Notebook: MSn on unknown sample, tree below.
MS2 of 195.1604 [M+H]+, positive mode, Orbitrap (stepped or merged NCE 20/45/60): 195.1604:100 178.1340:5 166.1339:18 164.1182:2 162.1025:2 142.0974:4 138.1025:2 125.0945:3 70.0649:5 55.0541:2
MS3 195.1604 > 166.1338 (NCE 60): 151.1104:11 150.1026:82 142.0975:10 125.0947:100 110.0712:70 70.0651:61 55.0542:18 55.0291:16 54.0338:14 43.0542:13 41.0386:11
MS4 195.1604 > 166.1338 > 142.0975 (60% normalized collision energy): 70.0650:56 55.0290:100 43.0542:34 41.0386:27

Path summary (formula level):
C10H19N4+ -(CH3N)-> C9H16N3+
{"formula": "C10H18N4", "smiles": "CC(C)c1nnc2n1CC(CN)CC2"}
